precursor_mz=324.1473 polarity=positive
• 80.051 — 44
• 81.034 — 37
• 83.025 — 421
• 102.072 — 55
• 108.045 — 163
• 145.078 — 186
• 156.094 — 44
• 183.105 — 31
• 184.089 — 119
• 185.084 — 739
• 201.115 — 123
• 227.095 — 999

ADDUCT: [M+H]+
CANDIDATE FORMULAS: C16H22ClN3O2 (-0.1 ppm), C14H18FN5O3 (+2.0 ppm), C14H27ClNO3P (-5.2 ppm), C22H17N3 (-6.9 ppm); 35 CHNOPSFCl formulas within 10 ppm
FORMULA: C14H18FN5O3
FRAGMENTS: 227.095 C9H12FN4O2+, 201.115 C8H14FN4O+, 185.084 C7H10FN4O+, 184.089 C8H11FN3O+, 145.078 C6H10FN2O+
SMILES: Cc1nnc(N2CC(F)CC2CNC(=O)NCc2ccoc2)o1
INSTRUMENT: Bruker timsTOF Pro 2
COLLISION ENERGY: 40 eV
CCS: 174.9
